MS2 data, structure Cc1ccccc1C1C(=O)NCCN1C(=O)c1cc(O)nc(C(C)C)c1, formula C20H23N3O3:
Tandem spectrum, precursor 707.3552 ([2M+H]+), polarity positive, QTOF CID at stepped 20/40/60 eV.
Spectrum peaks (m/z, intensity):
S [> 30 %]: 354.182
M [5–30 %]: 164.071,207.113,262.120
W [≤ 5 %]: 234.125,326.186
CCS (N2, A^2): 250.2
